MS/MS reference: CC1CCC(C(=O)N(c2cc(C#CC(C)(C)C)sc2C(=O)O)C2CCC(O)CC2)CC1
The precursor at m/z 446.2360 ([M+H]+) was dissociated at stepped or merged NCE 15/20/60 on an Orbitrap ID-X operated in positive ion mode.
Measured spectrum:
55.054;58,
81.070;50,
97.101;53,
206.064;127,
208.080;43,
244.080;40,
253.093;53,
258.132;46,
268.116;107,
271.103;70,
286.127;109,
304.137;1000
